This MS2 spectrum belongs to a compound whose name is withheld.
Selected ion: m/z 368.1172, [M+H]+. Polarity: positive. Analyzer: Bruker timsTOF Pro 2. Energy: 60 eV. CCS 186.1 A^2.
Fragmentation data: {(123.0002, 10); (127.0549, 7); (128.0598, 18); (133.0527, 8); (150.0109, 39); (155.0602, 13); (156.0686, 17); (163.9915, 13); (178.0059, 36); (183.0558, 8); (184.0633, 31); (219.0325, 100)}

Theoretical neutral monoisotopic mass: 367.1088. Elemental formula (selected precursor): C20H19ClN3O2+. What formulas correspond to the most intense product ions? 219.0325 C11H8ClN2O+, 183.0558 C11H7N2O+, 156.0686 C10H8N2+, 155.0602 C10H7N2+. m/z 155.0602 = C10H7N2+. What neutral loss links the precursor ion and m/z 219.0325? C9H11NO. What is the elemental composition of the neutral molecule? C20H18ClN3O2. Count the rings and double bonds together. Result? 13. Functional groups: amide; methoxy; benzene ring; pyrazole; aryl chloride. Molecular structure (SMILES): COc1ccc2c(c1)CCN2C(=O)c1cn(C)nc1-c1ccccc1Cl.
